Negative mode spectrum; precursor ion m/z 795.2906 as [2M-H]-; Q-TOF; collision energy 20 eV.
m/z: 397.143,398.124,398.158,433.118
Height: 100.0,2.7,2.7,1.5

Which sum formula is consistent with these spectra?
C22H18N6O2
